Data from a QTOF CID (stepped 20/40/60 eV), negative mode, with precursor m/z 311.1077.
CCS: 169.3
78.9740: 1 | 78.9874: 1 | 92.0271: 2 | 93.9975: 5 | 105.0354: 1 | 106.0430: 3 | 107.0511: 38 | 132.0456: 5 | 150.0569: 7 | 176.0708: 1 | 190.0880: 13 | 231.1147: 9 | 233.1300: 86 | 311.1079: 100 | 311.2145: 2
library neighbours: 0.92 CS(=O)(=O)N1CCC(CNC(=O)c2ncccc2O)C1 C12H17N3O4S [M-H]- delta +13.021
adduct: [M-H]-
neutral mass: 312.1144
formula: C14H20N2O4S
precursor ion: C14H19N2O4S-
smiles: Cc1ccc(C(=O)NCC2CCN(S(C)(=O)=O)C2)c(O)c1
name: 2-hydroxy-N-[(1-methanesulfonylpyrrolidin-3-yl)methyl]-4-methylbenzamide
